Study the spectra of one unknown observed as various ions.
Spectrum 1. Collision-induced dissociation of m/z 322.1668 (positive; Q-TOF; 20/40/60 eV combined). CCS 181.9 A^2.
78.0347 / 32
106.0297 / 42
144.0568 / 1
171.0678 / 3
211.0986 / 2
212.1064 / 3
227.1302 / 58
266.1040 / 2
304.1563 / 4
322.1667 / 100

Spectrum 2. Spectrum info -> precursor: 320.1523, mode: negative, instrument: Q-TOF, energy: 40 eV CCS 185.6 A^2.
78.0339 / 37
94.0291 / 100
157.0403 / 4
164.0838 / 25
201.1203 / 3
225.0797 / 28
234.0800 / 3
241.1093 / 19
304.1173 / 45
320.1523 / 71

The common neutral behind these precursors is 321.1595 from 322.1668 as [M+H]+, 321.1596 from 320.1523 as [M-H]-.
Question: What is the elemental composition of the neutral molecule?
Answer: C18H19N5O
Question: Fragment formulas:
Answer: from the [M+H]+ precursor, 304.1563 C18H18N5+, 227.1302 C13H15N4+, 106.0297 C6H4NO+, 78.0347 C5H4N+
Question: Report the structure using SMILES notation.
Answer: CC(C)(C)c1cc(NC(=O)c2cccnc2)n(-c2ccccn2)n1
